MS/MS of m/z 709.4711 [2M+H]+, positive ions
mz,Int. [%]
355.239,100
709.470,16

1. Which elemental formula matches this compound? C22H30N2O2
2. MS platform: Bruker timsTOF Pro 2
3. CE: 20 eV
4. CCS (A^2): 270.9
